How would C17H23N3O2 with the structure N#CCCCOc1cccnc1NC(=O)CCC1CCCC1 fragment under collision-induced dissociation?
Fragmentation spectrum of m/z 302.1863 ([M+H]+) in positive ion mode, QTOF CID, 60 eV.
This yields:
# Mass;RA;Annotation
77.0388;62;C6H5+
79.0546;154;C6H7+
81.0700;43;C6H9+
82.0528;120;C4H6N2+
84.0447;29;C4H6NO+
91.0546;57;C7H7+
93.0454;257;C5H5N2+
94.0293;204;C5H4NO+
105.0449;24;C6H5N2+
110.0481;636;C5H6N2O+
111.0558;999;C5H7N2O+
178.0980;72;C9H12N3O+
Ion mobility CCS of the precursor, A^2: 177.0
